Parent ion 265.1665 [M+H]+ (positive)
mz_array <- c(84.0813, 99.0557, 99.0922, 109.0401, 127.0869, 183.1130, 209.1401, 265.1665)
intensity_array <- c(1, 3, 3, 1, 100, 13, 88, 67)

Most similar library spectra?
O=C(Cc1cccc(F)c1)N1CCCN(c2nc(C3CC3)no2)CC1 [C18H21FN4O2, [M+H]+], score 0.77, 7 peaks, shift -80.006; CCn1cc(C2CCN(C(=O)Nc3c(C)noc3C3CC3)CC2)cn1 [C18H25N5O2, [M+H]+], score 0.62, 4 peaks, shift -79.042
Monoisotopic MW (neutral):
264.1586
Which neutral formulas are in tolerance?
C10H21FN4O3 (-2.1 ppm), C13H20N4O2 (+2.3 ppm), C11H25N2O3P (-4.0 ppm), C12H25ClN2O2 (-4.7 ppm), C12H24O6 (+7.3 ppm); 7 CHNOPSFCl formulas within 10 ppm
Which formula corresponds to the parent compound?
C13H20N4O2
Precursor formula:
C13H21N4O2+
Annotate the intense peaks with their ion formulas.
209.1401 C10H17N4O+, 127.0869 C6H11N2O+, 99.0922 C5H11N2+
What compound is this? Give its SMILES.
C(C)C(=O)N1CCCN(c2nc(C3CC3)no2)CC1
Instrument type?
Bruker timsTOF Pro 2
Collision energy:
20 eV
CCS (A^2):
155.3
